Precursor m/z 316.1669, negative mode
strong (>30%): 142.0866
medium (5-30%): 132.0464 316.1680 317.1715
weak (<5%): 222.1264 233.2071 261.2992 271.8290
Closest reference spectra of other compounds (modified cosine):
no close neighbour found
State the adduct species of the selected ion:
[M-H]-
Determine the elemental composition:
C17H23N3O3
Fragment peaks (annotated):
142.0866 C7H12NO2-
Moieties:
alcohol, urea, benzene ring
Canonical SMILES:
Cc1noc(-c2ccccc2)c1NC(=O)NC(C)(C)C(C)(C)O
Which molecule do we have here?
3-(3-hydroxy-2,3-dimethylbutan-2-yl)-1-(3-methyl-5-phenyl-1,2-oxazol-4-yl)urea
Which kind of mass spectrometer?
Bruker timsTOF Pro 2
Collision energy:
20 eV
CCS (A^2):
186.2
